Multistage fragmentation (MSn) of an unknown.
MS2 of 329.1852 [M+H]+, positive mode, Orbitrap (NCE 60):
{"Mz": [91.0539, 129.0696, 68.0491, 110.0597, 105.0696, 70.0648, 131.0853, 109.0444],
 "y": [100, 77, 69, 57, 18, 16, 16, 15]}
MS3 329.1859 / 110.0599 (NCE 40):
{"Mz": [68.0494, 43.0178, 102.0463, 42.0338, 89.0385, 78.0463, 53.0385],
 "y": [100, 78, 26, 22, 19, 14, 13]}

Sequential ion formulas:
C19H25N2O3+, minus C13H17NO2 gives C6H8NO+
1. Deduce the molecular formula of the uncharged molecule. C19H24N2O3
2. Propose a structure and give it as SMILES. Cc1noc(C)c1CC(=O)NCC1(c2ccccc2)CCOCC1
